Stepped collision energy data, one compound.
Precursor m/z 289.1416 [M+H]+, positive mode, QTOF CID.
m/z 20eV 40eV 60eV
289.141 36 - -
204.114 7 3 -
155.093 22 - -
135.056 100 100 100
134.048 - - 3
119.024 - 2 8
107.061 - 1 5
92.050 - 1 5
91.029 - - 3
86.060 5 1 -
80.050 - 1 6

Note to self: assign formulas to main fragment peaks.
155.093 C6H11N4O+; 135.056 C7H7N2O+
Molecular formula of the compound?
C13H16N6O2
Best-matching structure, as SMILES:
Cc1ccc(NC(=O)N2CC(O)C(n3ccnn3)C2)cn1
